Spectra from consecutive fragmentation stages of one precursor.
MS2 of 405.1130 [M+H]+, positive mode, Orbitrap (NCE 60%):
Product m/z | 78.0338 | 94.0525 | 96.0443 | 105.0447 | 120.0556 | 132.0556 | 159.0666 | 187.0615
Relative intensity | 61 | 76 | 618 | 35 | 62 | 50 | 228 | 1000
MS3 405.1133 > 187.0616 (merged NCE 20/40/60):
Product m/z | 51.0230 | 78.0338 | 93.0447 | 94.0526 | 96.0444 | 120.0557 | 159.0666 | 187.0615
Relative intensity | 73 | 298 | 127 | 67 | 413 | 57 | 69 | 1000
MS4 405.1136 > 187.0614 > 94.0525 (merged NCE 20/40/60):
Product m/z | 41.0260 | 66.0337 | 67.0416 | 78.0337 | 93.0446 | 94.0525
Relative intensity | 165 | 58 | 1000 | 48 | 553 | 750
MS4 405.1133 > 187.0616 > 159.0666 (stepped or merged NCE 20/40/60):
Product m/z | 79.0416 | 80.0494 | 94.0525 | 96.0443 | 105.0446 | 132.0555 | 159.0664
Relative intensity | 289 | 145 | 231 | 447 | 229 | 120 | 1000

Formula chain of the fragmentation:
C20H17N6O2S+ -(C11H10N2OS)-> C9H7N4O+ -(CO)-> C8H7N4+
- Give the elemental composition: C20H16N6O2S
- Give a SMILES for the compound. c1ccc(C(=O)Nc2cccc(NC(=O)c3cnn(-c4ccccn4)c3N)c2)s1
